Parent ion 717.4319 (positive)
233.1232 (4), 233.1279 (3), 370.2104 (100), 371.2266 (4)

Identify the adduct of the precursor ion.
[2M+Na]+
What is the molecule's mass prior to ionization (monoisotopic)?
347.2209
Based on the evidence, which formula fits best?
C19H29N3O3
State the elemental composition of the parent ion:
C38H58N6NaO6+
Number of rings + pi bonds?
7
Proposed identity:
4-cyclopropaneamido-N-[2-(3,5-dimethyl-1,2-oxazol-4-yl)propan-2-yl]cyclohexane-1-carboxamide
What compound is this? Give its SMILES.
Cc1noc(C)c1C(C)(C)NC(=O)C1CCC(NC(=O)C2CC2)CC1
Which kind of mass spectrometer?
Bruker timsTOF Pro 2
CE:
60 eV
CCS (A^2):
258.7
